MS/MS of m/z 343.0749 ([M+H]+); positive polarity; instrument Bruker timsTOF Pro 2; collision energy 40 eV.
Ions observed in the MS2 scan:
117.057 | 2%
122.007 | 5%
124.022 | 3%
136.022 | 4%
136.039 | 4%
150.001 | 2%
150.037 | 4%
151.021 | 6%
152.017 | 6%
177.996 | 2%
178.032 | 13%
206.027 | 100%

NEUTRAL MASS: 342.0674
FORMULA: C17H14N2O4S
GROUPS: amide, lactam, thioether, benzene ring
NAME: N-(1,3-dioxaindan-5-yl)-4-oxo-2,3,4,5-tetrahydro-1,5-benzothiazepine-7-carboxamide
SMILES: O=C1CCSc2ccc(C(=O)Nc3ccc4c(c3)OCO4)cc2N1
